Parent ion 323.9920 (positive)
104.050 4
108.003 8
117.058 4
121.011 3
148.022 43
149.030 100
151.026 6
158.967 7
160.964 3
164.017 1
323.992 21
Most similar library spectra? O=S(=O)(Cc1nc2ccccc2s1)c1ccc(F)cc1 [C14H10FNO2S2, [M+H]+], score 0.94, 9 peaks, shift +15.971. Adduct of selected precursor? [M+H]+. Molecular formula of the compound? C14H10ClNO2S2. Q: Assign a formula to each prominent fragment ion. 158.967 C6H4ClOS+, 149.030 C8H7NS+, 148.022 C8H6NS+, 108.003 C6H4S+. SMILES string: c1(Cl)ccc(S(=O)(=O)Cc2nc3ccccc3s2)cc1. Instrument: Bruker timsTOF Pro 2. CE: 20/40/60 eV combined. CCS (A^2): 168.7.
